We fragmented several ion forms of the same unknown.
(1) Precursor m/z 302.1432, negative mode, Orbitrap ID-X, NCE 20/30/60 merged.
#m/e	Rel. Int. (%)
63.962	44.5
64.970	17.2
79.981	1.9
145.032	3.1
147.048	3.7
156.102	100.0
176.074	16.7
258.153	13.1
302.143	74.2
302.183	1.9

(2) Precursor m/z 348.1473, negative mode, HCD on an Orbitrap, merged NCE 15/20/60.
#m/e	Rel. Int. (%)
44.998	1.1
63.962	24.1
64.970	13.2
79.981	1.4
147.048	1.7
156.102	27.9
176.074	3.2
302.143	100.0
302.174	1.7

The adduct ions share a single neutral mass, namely 303.1505 from 302.1432 as [M-H]-; 303.1491 from 348.1473 as [M+HCOO]-.
FORMULA: C14H25NO4S
FRAGMENTS: from the [M-H]- precursor, 258.153 C13H24NO2S-; 176.074 C7H14NO2S-; 156.102 C8H14NO2-; 64.970 HO2S-; 63.962 O2S-
SMILES: O=C(O)CCC1CCCN(S(=O)(=O)CCC2CCC2)C1
